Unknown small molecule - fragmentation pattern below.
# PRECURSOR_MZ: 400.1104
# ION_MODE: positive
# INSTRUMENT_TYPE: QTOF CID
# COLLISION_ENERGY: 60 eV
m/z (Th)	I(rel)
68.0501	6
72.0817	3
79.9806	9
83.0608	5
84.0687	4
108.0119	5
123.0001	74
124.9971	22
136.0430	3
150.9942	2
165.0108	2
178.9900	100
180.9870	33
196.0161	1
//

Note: [M+H]+ assumed; M = 400.1104 - 1.0073 = 399.1031 Da.
Accurate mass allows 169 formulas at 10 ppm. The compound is C17H22ClN3O4S (+2.9 ppm, 8 rings plus double bonds).
Reading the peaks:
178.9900 C9H4ClO2+, loss of C8H19N3O2S
123.0001 C7H4Cl+, loss of C10H19N3O4S
108.0119 C2H6NO2S+, loss of C15H17ClN2O2
84.0687 C4H8N2+, loss of C13H15ClNO4S
83.0608 C4H7N2+, loss of C13H16ClNO4S
79.9806 H2NO2S+, loss of C17H21ClN2O2
68.0501 C4H6N+, loss of C13H17ClN2O4S
Bond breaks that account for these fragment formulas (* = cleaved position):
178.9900 *C(=O)c1cc2cc(Cl)ccc2o1
84.0687 *N1CCN(*)CC1
83.0608 *N1CCN(*)CC1
The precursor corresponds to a C17H22ClN3O4S species with structure CCN(CC)S(=O)(=O)N1CCN(C(=O)c2cc3cc(Cl)ccc3o2)CC1.
